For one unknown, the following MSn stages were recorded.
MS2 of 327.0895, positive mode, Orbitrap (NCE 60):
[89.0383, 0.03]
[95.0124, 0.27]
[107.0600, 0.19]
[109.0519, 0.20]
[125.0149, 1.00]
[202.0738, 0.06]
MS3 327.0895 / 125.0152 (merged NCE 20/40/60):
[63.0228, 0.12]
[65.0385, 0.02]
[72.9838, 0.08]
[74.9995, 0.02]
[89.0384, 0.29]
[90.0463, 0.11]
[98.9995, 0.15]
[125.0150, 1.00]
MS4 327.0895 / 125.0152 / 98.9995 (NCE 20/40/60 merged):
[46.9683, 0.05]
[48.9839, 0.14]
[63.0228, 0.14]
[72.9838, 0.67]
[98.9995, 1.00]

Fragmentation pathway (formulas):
C18H16ClN2O2+, minus C11H10N2O2 gives C7H6Cl+, minus C2H2 gives C5H4Cl+
Question: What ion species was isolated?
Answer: [M+H]+
Question: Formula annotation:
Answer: C18H15ClN2O2
Question: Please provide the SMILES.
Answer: c1cc(NC(=O)c2ccco2)ccc1NCc1ccc(Cl)cc1
